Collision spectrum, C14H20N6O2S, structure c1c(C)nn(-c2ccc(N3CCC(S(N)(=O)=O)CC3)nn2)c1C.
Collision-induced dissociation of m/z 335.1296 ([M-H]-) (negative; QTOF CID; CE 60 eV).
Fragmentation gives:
* 61.970	7 (NOS-)
* 63.962	9 (O2S-)
* 78.973	45 (HNO2S-)
* 79.981	100 (H2NO2S-)
* 188.095	4 (C9H10N5-)
Collision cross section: 190.3
